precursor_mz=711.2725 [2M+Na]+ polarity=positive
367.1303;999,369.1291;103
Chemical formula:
C15H24N2O5S
Instrument:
Bruker timsTOF Pro 2
CE:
60 eV
CCS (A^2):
250.7
